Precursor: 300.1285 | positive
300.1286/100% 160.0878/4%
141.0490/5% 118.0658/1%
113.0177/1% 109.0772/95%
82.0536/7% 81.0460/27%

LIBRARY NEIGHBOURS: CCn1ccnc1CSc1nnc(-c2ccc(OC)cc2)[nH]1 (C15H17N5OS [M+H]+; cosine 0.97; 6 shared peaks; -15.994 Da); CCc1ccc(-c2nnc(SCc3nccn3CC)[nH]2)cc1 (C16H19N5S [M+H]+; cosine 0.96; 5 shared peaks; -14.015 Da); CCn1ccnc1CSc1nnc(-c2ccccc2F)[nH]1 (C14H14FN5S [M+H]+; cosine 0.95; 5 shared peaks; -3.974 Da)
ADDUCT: [M+H]+
NEUTRAL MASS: 299.1205
FORMULA: C15H17N5S
PRECURSOR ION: C15H18N5S+
SMILES: CCn1ccnc1CSc1nnc(-c2ccc(C)cc2)[nH]1
INSTRUMENT: Bruker timsTOF Pro 2
COLLISION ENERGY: stepped 20/40/60 eV
CCS: 172.9
